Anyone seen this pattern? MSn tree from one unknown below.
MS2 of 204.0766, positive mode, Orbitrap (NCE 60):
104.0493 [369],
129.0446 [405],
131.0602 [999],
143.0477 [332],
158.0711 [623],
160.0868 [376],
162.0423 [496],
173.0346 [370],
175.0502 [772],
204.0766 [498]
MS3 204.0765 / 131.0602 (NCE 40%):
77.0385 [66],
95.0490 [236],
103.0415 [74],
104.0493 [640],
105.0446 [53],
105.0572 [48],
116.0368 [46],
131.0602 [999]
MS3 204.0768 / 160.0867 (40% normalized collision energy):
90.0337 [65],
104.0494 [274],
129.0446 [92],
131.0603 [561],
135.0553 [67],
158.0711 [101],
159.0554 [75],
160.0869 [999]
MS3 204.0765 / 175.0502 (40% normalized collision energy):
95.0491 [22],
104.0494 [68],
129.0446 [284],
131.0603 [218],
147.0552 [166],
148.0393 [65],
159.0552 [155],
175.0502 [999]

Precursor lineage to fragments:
C10H10N3O2+, minus C2H3NO2 gives C8H7N2+
C10H10N3O2+, minus CO2 gives C9H10N3+
C10H10N3O2+, minus CH3N gives C9H7N2O2+
1. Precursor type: [M+H]+
2. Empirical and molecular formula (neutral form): C10H9N3O2
3. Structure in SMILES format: CNc1ncnc2cc(C(=O)O)ccc12
